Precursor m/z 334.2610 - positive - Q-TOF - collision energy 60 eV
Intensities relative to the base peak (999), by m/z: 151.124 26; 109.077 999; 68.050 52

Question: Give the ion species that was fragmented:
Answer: [M+H]+
Question: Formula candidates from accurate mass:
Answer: C18H31N5O (+2.6 ppm), C17H36ClN3O (-2.9 ppm), C17H35NO5 (+6.6 ppm), C15H35N5OS (-7.5 ppm); 7 CHNOPSFCl formulas within 10 ppm
Question: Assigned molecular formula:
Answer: C18H31N5O
Question: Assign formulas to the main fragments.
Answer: 109.077 C6H9N2+, 68.050 C4H6N+
Question: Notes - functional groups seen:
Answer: tertiary amine, urea, piperidine, pyrazole
Question: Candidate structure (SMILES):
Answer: Cc1nn(C(C)C)c(C)c1CN1CCC(N2CCCNC2=O)CC1
